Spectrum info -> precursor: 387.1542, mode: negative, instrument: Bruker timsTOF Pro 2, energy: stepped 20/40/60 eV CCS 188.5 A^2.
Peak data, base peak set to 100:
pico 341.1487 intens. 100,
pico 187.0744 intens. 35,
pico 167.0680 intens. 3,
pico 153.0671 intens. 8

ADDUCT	[M+HCOO]-
NEUTRAL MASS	342.1555
FORMULA	C17H21F3N2O2
RDBE	7
SMILES	CC(C)(C(=O)NCCNC(=O)C1CC1)c1cccc(C(F)(F)F)c1
